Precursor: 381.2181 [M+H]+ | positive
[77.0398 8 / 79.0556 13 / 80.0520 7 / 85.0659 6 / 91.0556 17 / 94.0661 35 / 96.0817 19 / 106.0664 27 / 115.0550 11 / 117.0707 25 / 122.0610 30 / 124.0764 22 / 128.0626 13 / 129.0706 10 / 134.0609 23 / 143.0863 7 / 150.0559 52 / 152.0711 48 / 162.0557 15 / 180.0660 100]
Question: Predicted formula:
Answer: C23H28N2O3
Question: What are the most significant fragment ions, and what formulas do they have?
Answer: 180.0660 C9H10NO3+, 152.0711 C8H10NO2+, 150.0559 C8H8NO2+, 122.0610 C7H8NO+, 94.0661 C6H8N+
Question: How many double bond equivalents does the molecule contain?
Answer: 11
Question: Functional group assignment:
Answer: amide, benzene ring
Question: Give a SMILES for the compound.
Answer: O=C(c1coc(C2CCOCC2)n1)N1CC2(CCCCC2)C1c1ccccc1
Question: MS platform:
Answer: Bruker timsTOF Pro 2
Question: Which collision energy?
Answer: 60 eV
Question: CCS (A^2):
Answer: 198.8
